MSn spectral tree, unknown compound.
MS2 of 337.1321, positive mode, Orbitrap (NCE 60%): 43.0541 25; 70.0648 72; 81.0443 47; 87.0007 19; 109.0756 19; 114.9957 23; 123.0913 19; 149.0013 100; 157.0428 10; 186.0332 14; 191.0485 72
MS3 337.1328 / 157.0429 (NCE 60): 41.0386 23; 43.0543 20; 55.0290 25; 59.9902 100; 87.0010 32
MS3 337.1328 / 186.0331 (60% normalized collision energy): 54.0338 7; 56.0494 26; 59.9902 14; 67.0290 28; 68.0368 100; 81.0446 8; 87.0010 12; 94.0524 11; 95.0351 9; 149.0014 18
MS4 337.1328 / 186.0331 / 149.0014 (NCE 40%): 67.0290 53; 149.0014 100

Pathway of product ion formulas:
C15H21N4O3S+, minus C9H12N2O2 gives C6H9N2OS+
C15H21N4O3S+, minus C9H13NO gives C6H8N3O2S+
{"adduct": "[M+H]+", "formula": "C15H20N4O3S", "name": "2-methyl-4-[(1-{[1-(propan-2-yl)-1H-imidazol-4-yl]sulfonyl}azetidin-3-yl)oxy]pyridine", "smiles": "Cc1cc(OC2CN(S(=O)(=O)c3cn(C(C)C)cn3)C2)ccn1"}
